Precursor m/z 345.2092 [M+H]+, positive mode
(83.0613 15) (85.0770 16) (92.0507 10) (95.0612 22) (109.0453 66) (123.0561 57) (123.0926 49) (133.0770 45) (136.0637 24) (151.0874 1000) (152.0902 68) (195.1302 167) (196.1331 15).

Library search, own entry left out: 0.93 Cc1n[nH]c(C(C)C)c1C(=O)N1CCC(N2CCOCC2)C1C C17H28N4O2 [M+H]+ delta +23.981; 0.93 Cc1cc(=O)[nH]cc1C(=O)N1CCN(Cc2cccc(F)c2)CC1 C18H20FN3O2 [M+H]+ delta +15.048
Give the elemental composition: C19H25FN4O
Anyone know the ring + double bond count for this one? 9
Structure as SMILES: Cc1n[nH]c(C(C)C)c1C(=O)N1CCN(Cc2cccc(F)c2)CC1
MS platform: Bruker timsTOF Pro 2
Which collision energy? 40 eV
Collision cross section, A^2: 188.8
